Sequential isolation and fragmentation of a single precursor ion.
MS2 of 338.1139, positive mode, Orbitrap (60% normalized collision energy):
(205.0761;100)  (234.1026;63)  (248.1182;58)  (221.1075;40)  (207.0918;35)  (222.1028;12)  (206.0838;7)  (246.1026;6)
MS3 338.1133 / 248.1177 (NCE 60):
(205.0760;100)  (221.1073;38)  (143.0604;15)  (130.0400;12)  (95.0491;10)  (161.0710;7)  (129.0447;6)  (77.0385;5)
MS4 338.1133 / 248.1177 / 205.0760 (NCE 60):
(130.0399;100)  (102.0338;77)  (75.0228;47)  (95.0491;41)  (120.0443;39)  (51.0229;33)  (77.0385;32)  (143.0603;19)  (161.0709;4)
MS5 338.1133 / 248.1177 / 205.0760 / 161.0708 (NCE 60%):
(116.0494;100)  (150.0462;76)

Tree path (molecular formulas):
C18H16N3O4+, minus C2H2O4 gives C16H14N3+, minus C2H5N gives C14H9N2+
Question: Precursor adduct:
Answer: [M+H]+
Question: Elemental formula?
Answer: C18H15N3O4
Question: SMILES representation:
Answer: O=C(O)CC(Nc1nc(-c2ccccc2)nc2ccccc12)C(=O)O
